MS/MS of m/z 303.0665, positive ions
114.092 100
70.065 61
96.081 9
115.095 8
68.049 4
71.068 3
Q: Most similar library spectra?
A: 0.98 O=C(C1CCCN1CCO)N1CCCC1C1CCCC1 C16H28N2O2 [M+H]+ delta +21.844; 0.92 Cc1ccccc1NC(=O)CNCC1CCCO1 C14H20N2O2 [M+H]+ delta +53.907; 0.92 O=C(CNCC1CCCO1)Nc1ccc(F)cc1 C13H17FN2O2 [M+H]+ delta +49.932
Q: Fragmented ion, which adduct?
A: [M+H]+
Q: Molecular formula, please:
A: C13H16Cl2N2O2
Q: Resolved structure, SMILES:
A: O=C(Nc1cc(Cl)cc(Cl)c1)C1CCCN1CCO
Q: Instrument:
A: Bruker timsTOF Pro 2
Q: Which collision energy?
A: 60 eV
Q: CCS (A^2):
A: 174.6
